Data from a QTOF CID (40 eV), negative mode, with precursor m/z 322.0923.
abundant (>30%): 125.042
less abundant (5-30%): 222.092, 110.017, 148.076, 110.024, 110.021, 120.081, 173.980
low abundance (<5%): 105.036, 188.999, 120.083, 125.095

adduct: [M-H]-
candidate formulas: C14H12F3N5O (+0.6 ppm), C16H18FNO3S (+1.3 ppm), C14H20F3NS2 (+2.0 ppm), C12H17F3N3O2P (-4.6 ppm), C7H17F3N5O4P (+7.9 ppm); 55 CHNOPSFCl formulas within 10 ppm
formula: C16H18FNO3S
fragments: 125.042 C7H6FO-; 120.081 C8H10N-; 110.017 C6H3FO-
name: 2-fluoro-4-methoxy-N-(2,4,6-trimethylphenyl)benzene-1-sulfonamide
smiles: COc1ccc(S(=O)(=O)Nc2c(C)cc(C)cc2C)c(F)c1
